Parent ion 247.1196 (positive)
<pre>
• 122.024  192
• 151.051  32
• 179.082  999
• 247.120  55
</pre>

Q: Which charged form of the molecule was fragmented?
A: [M+H]+
Q: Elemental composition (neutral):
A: C12H14N4O2
Q: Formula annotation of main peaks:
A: 179.082 C9H11N2O2+, 151.051 C7H7N2O2+, 122.024 C6H4NO2+
Q: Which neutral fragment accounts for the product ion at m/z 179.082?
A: C3H4N2
Q: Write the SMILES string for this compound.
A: O=C(NCCCn1ccnc1)c1ccc(O)nc1
Q: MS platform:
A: Bruker timsTOF Pro 2
Q: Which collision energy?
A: 20 eV
Q: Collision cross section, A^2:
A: 158.7
